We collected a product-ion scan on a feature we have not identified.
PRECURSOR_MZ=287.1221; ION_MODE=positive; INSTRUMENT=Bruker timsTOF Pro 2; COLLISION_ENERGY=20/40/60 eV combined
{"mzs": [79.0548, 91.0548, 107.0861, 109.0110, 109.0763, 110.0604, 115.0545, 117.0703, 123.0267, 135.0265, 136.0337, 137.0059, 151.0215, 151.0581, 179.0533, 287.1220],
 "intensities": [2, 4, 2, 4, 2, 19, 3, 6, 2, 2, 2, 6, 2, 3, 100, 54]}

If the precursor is [M+H]+, then M = 287.1221 - 1.0073 = 286.1148 Da.
Mass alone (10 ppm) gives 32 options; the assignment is C16H18N2OS, error +2.9 ppm, RDBE 9.
Interpretation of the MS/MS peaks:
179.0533 C10H11OS+, loss of C6H8N2
137.0059 C7H5OS+, loss of C9H14N2
109.0110 C6H5S+, loss of C10H14N2O
Interpreted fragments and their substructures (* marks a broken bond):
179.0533 *C(=O)c1cc2c(s1)CCC(C)C2
Best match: Cc1cnccc1NC(=O)c1cc2c(s1)CCC(C)C2 [C16H18N2OS]
